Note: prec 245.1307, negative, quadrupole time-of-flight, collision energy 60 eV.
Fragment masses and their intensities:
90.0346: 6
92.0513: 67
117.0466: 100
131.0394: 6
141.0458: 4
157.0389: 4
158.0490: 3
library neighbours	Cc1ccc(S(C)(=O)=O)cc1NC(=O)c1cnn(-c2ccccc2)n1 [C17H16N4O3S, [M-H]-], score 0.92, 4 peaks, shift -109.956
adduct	[M-H]-
candidate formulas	C7H18N8S (+1.9 ppm), C12H23O3P (-2.1 ppm), C13H23ClO2 (-2.8 ppm), C14H18N2O2 (+4.7 ppm); 8 CHNOPSFCl formulas within 10 ppm
formula	C14H18N2O2
smiles	NC(=O)c1ccccc1NC(=O)CC1CCCC1
